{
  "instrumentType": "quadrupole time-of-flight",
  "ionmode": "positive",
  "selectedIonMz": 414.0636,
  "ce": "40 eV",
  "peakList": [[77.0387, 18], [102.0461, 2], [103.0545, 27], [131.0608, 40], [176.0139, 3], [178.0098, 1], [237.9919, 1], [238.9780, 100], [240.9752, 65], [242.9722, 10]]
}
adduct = [M+H]+
neutral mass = 413.0559
precursor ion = C18H14Cl2N7O+
fragments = 238.9780 C10H5Cl2N2O+; 77.0387 C6H5+
diagnostic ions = 77.0387 = phenyl
formula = C18H13Cl2N7O
rdbe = 15
groups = amide, benzene ring, pyrazole, aryl chloride
smiles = O=C(NC(c1ccccc1)c1nn[nH]n1)c1ccn(-c2ccc(Cl)cc2Cl)n1
